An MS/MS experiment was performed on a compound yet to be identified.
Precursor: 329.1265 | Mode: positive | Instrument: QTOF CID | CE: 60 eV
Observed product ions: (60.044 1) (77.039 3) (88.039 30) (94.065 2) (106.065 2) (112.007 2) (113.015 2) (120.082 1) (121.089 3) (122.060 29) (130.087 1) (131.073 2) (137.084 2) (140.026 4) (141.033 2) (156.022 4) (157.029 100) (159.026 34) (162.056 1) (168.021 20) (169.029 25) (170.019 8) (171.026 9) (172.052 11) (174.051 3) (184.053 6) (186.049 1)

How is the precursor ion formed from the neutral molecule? [M+H]+
Formula: C15H21ClN2O4
Putative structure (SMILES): C(C)(C)N(CC(=O)O)CC(=O)Nc1cc(C)c(Cl)cc1OC
Compound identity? 2-({[(4-chloro-2-methoxy-5-methylphenyl)carbamoyl]methyl}(propan-2-yl)amino)acetic acid
